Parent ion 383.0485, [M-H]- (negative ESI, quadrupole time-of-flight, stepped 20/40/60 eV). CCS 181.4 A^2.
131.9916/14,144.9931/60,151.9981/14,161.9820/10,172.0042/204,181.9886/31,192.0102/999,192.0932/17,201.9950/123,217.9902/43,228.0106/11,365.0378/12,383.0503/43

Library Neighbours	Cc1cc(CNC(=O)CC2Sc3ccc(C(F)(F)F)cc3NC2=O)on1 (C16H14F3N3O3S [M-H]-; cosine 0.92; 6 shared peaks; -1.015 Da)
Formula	C17H12F4N2O2S
Fragments	192.0102 C7H5F3NS-; 181.9886 C8H2F2NS-; 172.0042 C7H4F2NS-
Rdbe	11
Smiles	O=C(CC1Sc2ccc(C(F)(F)F)cc2NC1=O)Nc1ccc(F)cc1
